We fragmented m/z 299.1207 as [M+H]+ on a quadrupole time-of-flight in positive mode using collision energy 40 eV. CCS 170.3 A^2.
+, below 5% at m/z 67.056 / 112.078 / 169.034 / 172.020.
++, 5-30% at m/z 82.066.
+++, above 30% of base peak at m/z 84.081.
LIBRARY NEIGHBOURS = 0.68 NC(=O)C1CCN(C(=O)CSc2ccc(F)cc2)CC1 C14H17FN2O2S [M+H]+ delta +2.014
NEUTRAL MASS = 298.1129
FORMULA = C14H16F2N2O3
FRAGMENTS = 84.081 C5H10N+, 82.066 C5H8N+
SMILES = CC(=O)N1CCC(C)(C(=O)Nc2cc(F)cc(F)c2O)C1
